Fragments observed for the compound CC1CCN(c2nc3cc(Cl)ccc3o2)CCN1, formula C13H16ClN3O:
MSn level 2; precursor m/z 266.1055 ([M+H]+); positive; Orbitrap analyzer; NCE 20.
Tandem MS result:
tall (>30%): 266.1055
medium (5-30%): 113.1071 224.0586
short (<5%): 169.0161 223.0635
